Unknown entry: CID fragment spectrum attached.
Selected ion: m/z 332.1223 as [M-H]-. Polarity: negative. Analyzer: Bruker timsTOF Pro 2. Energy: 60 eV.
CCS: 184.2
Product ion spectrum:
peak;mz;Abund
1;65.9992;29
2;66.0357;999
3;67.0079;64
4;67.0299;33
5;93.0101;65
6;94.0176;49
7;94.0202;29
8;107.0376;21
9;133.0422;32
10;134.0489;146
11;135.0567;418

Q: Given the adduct [M-H]-, what is the neutral mass? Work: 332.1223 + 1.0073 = 333.1296 Da.
With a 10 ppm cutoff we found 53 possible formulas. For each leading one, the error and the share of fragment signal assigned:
C12H23N5O2S2 +0.8 ppm, 100%
C14H18F3N3O3 -1.3 ppm, 100%
C17H17F2N3O2 +2.1 ppm, 100%
C10H20N7O4P -5.6 ppm, 100%
C11H20ClN7O3 -6.1 ppm, 100%
C12H23N5O2S2 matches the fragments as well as C17H17F2N3O2; still, the formula is C17H17F2N3O2 (+2.1 ppm, RDBE 10).
MS2 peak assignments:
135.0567 C7H7N2O-, loss of C10H9F2NO
134.0489 C7H6N2O-, loss of C10H10F2NO
94.0176 C4H2N2O-, loss of C13H14F2NO
67.0299 C3H3N2-, loss of C14H13F2NO2
Annotated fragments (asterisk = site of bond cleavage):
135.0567 *c1cc(=O)[nH]c(C2CC2)n1
134.0489 *c1cc(=O)[nH]c(C2CC2)n1
94.0176 *c1cc(=O)[nH]c(*)n1
Spectrum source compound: N(C(=O)c1cc(=O)[nH]c(C2CC2)n1)C(C)(C)c1ccc(F)c(F)c1, C17H17F2N3O2.
